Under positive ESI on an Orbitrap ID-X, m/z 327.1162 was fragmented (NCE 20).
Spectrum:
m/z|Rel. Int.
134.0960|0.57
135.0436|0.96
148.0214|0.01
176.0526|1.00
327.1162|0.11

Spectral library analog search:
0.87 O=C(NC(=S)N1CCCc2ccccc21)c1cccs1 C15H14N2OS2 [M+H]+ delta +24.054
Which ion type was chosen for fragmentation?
[M+H]+
Formula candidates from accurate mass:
C18H18N2O2S (+0.1 ppm), C17H20ClFO3 (+1.3 ppm), C11H18N8S2 (-2.0 ppm), C11H21ClFN4O2P (+4.5 ppm); 33 CHNOPSFCl formulas within 5 ppm
What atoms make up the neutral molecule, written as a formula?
C18H18N2O2S
Structure, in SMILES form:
COc1ccccc1C(=O)NC(=S)N1CCCc2ccccc21
